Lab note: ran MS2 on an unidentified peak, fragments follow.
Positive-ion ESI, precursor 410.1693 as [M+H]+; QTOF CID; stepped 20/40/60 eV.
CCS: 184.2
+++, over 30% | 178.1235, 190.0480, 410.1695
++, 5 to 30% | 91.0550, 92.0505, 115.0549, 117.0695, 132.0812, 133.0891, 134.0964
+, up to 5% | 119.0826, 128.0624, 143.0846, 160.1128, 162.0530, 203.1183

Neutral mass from [M+H]+: 410.1693 - 1.0073 = 409.1620 Da.
Of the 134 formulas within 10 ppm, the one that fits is C20H22F3N3O3 (+1.7 ppm, RDBE 10).
The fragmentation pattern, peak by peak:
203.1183 C12H15N2O+, loss of C8H8F3NO2
190.0480 C8H7F3NO+, loss of C12H16N2O2
162.0530 C7H7F3N+, loss of C13H16N2O3
134.0964 C9H12N+, loss of C11H11F3N2O3
133.0891 C9H11N+, loss of C11H12F3N2O3
132.0812 C9H10N+, loss of C11H13F3N2O3
117.0695 C9H9+, loss of C11H14F3N3O3
Structure: C1COC(C)(c2ccccc2)CN1C(=O)NCc1cccnc1OCC(F)(F)F (C20H22F3N3O3).
